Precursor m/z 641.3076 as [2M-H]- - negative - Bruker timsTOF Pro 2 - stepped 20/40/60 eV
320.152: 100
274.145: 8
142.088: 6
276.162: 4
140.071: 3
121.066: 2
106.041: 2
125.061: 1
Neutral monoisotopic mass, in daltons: 321.1576. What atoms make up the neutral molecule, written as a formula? C17H23NO5. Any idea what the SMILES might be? COc1cc(C(=O)O)ccc1CCNC(=O)C1CCC(O)CC1.
